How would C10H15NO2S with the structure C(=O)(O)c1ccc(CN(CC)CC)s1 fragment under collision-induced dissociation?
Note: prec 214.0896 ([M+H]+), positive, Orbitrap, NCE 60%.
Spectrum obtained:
Peak, Product m/z, rel. int., annotation
1, 44.980, 188, 
2, 53.039, 291, C4H5+
3, 55.018, 25, 
4, 68.980, 64, 
5, 85.011, 359, C4H5S+
6, 97.011, 695, C5H5S+
7, 113.006, 1000, C5H5OS+
8, 141.001, 488, 
